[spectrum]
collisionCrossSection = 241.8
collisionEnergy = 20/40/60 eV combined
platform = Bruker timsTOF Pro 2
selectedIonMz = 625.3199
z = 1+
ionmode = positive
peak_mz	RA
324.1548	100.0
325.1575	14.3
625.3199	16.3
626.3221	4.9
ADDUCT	[2M+Na]+
FORMULA	C14H19N7O
FRAGMENTS	324.1548 C14H19N7NaO+
RDBE	9
